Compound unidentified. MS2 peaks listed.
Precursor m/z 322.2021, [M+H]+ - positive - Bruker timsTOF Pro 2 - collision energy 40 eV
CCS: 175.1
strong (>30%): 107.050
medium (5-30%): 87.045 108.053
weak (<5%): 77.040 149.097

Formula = C18H27NO4
Smiles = CC(CCc1ccc(OC(C)C)cc1)NC(=O)C1COCCO1
